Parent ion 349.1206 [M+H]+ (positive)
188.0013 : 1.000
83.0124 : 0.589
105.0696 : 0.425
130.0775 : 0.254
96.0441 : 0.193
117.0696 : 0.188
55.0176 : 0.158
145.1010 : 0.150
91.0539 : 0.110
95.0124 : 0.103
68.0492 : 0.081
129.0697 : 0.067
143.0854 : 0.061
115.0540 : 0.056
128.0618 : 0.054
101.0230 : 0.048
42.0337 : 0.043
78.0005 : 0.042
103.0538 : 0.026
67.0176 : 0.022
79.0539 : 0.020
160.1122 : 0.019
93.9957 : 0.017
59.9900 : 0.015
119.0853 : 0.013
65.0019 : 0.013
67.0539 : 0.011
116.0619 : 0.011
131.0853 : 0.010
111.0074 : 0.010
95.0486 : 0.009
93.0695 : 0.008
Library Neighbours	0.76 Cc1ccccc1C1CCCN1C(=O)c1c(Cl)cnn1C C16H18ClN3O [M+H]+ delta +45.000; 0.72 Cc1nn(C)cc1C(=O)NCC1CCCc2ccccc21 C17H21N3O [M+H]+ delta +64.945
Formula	C17H20N2O4S
Diagnostic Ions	91.0539 = benzyl/tropylium
Groups	amide, sulfonamide, benzene ring, pyrrolidine, furan
Smiles	CNS(=O)(=O)c1cc(C(=O)N2CCC(c3ccccc3C)C2)co1
Instrument	Orbitrap ID-X
Collision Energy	NCE 60
